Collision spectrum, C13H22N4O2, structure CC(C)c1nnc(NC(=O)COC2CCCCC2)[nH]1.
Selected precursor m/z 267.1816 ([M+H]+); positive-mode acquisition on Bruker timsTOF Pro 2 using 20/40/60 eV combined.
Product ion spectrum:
{83.0866, 29} C6H11+,{85.0520, 29} C2H5N4+,{110.0722, 33} C5H8N3+,{111.0675, 38} C4H7N4+,{112.0750, 38} C6H10NO+,{123.0673, 30} C5H7N4+,{127.0987, 287} C5H11N4+,{137.0830, 148} C6H9N4+,{139.0988, 214} C6H11N4+,{167.0936, 352} C7H11N4O+,{185.1046, 999} C7H13N4O2+,{267.1820, 115} C13H23N4O2+.
CCS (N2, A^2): 172.4
